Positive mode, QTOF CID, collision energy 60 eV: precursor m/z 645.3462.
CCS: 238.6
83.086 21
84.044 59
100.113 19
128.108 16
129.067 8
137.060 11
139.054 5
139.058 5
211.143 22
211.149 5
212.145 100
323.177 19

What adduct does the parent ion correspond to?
[2M+H]+
Which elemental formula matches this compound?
C17H23FN2O3
Key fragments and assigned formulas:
323.177 C17H24FN2O3+; 211.143 C11H19N2O2+; 137.060 C8H9O2+; 129.067 C5H9N2O2+; 128.108 C7H14NO+; 100.113 C6H14N+; 84.044 C4H6NO+; 83.086 C6H11+
Which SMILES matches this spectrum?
CC(C)(C)C(COc1ccccc1F)NC(=O)C1CCC(=O)N1
